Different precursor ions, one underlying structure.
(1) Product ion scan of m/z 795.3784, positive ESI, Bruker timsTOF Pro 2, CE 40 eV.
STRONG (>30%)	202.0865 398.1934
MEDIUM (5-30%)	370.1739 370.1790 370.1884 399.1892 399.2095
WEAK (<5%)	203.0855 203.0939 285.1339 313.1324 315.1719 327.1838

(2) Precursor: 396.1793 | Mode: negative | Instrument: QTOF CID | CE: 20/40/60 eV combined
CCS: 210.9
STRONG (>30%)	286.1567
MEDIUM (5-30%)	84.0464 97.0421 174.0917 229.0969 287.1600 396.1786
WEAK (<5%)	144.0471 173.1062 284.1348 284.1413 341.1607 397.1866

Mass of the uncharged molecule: 397.1856 from 795.3784 as [2M+H]+, 397.1866 from 396.1793 as [M-H]-.
What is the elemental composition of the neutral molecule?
C19H23N7O3
Write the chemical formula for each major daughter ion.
from the [M-H]- precursor, 286.1567 C16H20N3O2-; 229.0969 C13H13N2O2-; 174.0917 C11H12NO-; 84.0464 C4H6NO-
Deduced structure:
O=C(Cn1cnnn1)N1CCN(C(=O)c2ccc(CN3CCCC3=O)cc2)CC1
Proper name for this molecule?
1-[(4-{4-[2-(1H-1,2,3,4-tetrazol-1-yl)acetyl]piperazine-1-carbonyl}phenyl)methyl]pyrrolidin-2-one
